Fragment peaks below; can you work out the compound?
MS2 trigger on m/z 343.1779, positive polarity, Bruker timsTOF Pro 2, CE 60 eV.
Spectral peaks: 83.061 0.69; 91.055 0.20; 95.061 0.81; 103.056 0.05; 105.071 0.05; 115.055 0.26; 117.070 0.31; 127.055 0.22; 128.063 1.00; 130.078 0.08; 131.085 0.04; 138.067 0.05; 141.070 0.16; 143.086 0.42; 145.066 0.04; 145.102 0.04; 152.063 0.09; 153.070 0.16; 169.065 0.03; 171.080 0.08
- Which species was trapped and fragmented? [M+H]+
- What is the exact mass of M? 342.1692
- Give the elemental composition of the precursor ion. C18H23N4O3+
- Anything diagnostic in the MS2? 91.055 = benzyl/tropylium
- What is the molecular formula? C18H22N4O3
- Key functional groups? carboxylic acid, urea, benzene ring, piperidine, pyrazole
- Resolved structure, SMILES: Cn1cc(CNC(=O)N2CCC(c3ccccc3C(=O)O)CC2)cn1
